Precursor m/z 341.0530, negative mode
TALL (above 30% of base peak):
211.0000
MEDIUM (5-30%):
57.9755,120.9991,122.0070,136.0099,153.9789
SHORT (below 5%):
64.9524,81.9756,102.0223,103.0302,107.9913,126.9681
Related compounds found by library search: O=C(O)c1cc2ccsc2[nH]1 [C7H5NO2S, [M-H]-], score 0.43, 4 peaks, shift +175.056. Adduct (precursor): [M-H]-. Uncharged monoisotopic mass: 342.0609. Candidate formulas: C16H14N4OS2 (-1.8 ppm), C8H16ClFN8S2 (-2.7 ppm), C11H14F3N2O5P (+3.0 ppm), C8H13ClF2N8OS (+3.8 ppm), C9H11F4N6O2P (-4.2 ppm); 61 CHNOPSFCl formulas within 5 ppm. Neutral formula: C16H14N4OS2. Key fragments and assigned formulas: 211.0000 C8H7N2OS2-; 136.0099 C6H4N2S-. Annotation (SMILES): Cc1cc2c(=O)n(C)c(SCc3nc4ccccc4[nH]3)nc2s1. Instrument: Orbitrap ID-X, MSn scans merged into one pseudo-MS2. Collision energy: stepped or merged NCE 15/20/40/60.
